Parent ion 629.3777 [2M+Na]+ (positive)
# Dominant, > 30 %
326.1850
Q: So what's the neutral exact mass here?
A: 303.1947
Q: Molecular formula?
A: C17H25N3O2
Q: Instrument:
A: Bruker timsTOF Pro 2
Q: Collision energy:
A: 40 eV
Q: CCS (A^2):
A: 266.7
